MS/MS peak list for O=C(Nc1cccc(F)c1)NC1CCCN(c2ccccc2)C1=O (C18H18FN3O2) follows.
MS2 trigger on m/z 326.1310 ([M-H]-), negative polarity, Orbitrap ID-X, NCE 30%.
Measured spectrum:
|mass|Abund|Annotation|
|-----|-----|-----|
|41.998|42|CNO-|
|67.018|7|C4H3O-|
|84.045|6|C4H6NO-|
|92.050|8|C6H6N-|
|110.041|71|C6H5FN-|
|135.036|6|C7H4FN2-|
|157.077|2|C10H9N2-|
|159.092|7|C10H11N2-|
|177.083|15|C10H10FN2-|
|178.067|16||
|189.102|4|C11H13N2O-|
|190.067|14||
|192.033|11||
|205.077|4||
|212.082|100|C12H10N3O-|
|215.082|10|C12H11N2O2-|
|283.124|13|C17H16FN2O-|
|298.136|10|C17H17FN3O-|
|326.131|54|C18H17FN3O2-|
